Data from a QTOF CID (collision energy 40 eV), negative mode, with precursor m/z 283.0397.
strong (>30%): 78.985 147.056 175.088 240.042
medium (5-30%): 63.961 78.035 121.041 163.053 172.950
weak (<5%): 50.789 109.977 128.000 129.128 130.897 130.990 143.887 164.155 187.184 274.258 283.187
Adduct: [M-H]-
Candidate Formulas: C11H12N2O5S (+1.0 ppm), C8H13FN2O6S (-3.0 ppm), C13H14Cl2N2O (-4.7 ppm), C11H15ClF2O2S (+7.2 ppm), C7H5F5N6O (+8.7 ppm); 52 CHNOPSFCl formulas within 10 ppm
Formula: C11H12N2O5S
Smiles: O=C(O)c1cccc(C(=O)NC2CCS(=O)(=O)C2)n1
